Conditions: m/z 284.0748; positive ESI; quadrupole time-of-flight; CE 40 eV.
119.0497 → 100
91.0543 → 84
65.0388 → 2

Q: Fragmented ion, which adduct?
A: [M+H-NH3]+
Q: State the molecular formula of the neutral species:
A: C16H16N2O2S
Q: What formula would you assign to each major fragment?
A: 119.0497 C8H7O+; 91.0543 C7H7+
Q: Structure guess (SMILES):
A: Cc1ccccc1C(=O)Nc1sc2c(c1C(N)=O)CCC2
